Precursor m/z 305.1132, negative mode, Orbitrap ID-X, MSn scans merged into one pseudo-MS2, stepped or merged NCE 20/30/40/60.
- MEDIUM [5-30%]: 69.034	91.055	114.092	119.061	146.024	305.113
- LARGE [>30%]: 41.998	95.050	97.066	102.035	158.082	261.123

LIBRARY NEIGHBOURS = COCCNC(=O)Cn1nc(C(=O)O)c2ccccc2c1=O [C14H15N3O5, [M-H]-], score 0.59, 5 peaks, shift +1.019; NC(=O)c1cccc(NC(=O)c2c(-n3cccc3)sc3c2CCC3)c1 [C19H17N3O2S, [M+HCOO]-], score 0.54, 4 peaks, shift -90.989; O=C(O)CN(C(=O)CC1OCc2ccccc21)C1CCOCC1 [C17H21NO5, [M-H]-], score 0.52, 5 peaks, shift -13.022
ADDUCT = [M-H]-
FORMULA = C15H18N2O5
PRECURSOR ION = C15H17N2O5-
FRAGMENTS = 158.082 C7H12NO3-, 102.035 C7H4N-, 97.066 C6H9O-, 95.050 C6H7O-, 41.998 CNO-
SMILES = O=C(O)CCCCCC(=O)NN=Cc1ccccc1C(=O)O
NAME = IDE1
